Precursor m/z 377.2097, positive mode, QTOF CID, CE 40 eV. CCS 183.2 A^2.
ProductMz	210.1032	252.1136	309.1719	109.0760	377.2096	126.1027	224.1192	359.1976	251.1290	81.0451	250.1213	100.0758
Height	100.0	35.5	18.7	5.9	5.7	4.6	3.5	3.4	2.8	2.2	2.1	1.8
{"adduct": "[M+H]+", "formula": "C21H24N6O", "neutral_losses": "H2O (water) to 359.1976", "groups": "amide, benzene ring, pyrazole, pyrimidine", "name": "3-{2,4-dimethylpyrimido[1,2-b]indazol-3-yl}-N-[1-(1H-pyrazol-1-yl)propan-2-yl]propanamide", "smiles": "Cc1nc2c3ccccc3nn2c(C)c1CCC(=O)NC(C)Cn1cccn1"}
